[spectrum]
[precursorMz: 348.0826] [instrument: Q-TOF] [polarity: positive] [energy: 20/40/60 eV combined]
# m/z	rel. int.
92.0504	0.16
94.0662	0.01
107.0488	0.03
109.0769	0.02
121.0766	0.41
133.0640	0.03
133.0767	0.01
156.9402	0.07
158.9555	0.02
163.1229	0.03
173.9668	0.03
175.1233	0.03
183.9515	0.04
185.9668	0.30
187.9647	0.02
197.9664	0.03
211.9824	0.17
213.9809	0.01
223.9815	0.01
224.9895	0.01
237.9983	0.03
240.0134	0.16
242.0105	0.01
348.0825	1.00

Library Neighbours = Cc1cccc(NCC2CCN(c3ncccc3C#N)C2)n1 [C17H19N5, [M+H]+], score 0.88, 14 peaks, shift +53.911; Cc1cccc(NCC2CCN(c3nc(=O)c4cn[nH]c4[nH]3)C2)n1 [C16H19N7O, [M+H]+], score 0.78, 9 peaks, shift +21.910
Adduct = [M+H]+
Formula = C15H18BrN5
Precursor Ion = C15H19BrN5+
Fragments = 211.9824 C7H7BrN3+, 185.9668 C5H5BrN3+, 121.0766 C7H9N2+
Groups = pyridine; pyrrolidine; pyrimidine; aryl bromide
Smiles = Cc1cccc(NCC2CCN(c3ncc(Br)cn3)C2)n1
Name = N-{[1-(5-bromopyrimidin-2-yl)pyrrolidin-3-yl]methyl}-6-methylpyridin-2-amine
